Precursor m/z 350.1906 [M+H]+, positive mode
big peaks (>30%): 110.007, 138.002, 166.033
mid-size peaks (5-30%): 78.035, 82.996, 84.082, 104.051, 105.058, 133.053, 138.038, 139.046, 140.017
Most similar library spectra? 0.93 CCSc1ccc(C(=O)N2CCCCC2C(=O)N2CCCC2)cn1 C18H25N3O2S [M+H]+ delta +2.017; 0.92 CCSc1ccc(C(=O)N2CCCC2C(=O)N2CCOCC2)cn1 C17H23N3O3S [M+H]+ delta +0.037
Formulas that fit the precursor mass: C16H32NO3PS (-2.1 ppm), C18H27N3O2S (+2.7 ppm), C11H24FN9OS (+7.1 ppm), C15H23N7O3 (-8.3 ppm), C17H26F3NO3 (-9.0 ppm); 38 CHNOPSFCl formulas within 10 ppm
What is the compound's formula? C18H27N3O2S
Fragment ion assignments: 166.033 C8H8NOS+, 140.017 C6H6NOS+, 139.046 C7H9NS+, 138.038 C7H8NS+, 138.002 C6H4NOS+, 110.007 C5H4NS+, 105.058 C7H7N+, 84.082 C5H10N+
Identify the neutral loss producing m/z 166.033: C10H20N2O
Are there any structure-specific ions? 84.082 = tetrahydropyridinium (piperidine type)
Structural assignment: C(C)Sc1ccc(C(=O)N2CCCCC2C(=O)NC(C)(C)C)cn1
MS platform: Bruker timsTOF Pro 2
Energy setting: 60 eV
Collision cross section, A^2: 193.9
